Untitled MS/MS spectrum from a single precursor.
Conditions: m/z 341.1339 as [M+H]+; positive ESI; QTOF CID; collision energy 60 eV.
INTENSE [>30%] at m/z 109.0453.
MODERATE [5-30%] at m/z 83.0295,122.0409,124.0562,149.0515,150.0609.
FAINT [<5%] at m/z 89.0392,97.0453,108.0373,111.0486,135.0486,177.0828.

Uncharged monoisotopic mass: 340.1257. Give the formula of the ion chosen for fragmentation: C16H22FN2O3S+. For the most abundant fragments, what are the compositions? 149.0515 C8H6FN2+, 135.0486 C5H11O2S+, 109.0453 C7H6F+. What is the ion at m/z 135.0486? C5H11O2S+. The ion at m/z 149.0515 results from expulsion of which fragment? C8H16O3S. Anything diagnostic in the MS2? 109.0453 = fluorobenzyl. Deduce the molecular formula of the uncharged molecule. C16H21FN2O3S. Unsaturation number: 7. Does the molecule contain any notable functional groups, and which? benzene ring; aryl fluoride. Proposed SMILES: CC(C)CCS(=O)(=O)C(C)c1nc(Cc2ccc(F)cc2)no1. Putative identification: 3-[(4-fluorophenyl)methyl]-5-[1-(3-methylbutanesulfonyl)ethyl]-1,2,4-oxadiazole.
